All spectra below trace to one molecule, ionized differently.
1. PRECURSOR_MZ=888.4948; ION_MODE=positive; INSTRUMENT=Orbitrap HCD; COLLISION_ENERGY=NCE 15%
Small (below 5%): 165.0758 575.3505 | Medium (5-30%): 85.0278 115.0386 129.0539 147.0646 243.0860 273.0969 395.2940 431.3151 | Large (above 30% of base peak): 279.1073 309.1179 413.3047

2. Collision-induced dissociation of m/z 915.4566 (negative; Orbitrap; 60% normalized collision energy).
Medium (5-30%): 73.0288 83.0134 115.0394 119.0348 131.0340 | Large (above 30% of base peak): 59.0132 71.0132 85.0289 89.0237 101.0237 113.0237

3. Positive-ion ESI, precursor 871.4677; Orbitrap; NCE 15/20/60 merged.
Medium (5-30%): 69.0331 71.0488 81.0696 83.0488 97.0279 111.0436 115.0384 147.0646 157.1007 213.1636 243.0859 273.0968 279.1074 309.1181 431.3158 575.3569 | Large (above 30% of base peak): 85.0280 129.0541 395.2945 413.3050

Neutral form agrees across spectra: 870.4610 from 888.4948 as [M+NH4]+; 870.4584 from 915.4566 as [M+HCOO]-; 870.4604 from 871.4677 as [M+H]+.
Identify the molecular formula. C44H70O17. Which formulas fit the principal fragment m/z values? from the [M+NH4]+ precursor, 431.3151 C27H43O4+, 413.3047 C27H41O3+, 395.2940 C27H39O2+, 147.0646 C6H11O4+, 129.0539 C6H9O3+. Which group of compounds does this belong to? Lipids and lipid-like molecules > Steroids and steroid derivatives. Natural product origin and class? Terpenoids / Steroids. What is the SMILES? CC1CCC2(OC1)OC1CC3C4CC=C5CC(OC6OC(CO)C(OC7OC(CO)C(O)C7O)C(O)C6OC6OC(C)C(O)C(O)C6O)CCC5(C)C4CCC3(C)C1(O)C2C. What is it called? PolyphyllinH.
